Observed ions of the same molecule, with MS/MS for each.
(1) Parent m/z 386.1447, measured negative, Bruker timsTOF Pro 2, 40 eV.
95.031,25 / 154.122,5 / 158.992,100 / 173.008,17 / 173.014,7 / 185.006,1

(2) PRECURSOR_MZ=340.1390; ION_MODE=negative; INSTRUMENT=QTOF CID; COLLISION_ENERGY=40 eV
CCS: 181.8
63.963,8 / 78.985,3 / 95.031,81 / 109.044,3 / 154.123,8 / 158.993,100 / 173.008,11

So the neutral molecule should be 341.1465 from 386.1447 as [M+HCOO]-; 341.1463 from 340.1390 as [M-H]-.
Question: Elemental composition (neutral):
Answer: C17H24FNO3S
Question: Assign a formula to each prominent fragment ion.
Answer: from the [M-H]- precursor, 173.008 C7H6FO2S-, 158.993 C6H4FO2S-, 154.123 C9H16NO-, 95.031 C6H4F-, 63.963 O2S-
Question: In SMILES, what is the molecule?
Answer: CC1(C)CCC(C(=O)NCCS(=O)(=O)c2ccc(F)cc2)CC1
